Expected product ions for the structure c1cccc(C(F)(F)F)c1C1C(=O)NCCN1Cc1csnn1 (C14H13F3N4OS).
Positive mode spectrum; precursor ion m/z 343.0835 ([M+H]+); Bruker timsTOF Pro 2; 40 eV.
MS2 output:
strong (>30%): 224.076 [C11H10F2N2O+]
medium (5-30%): 70.996 142.044 154.047 159.043 [C8H6F3+] 168.053 174.053 [C8H7F3N+] 185.072 [C11H9N2O+] 195.073 [C10H9F2N2+] 204.070 [C11H9FN2O+] 205.077 [C11H10FN2O+] 244.084
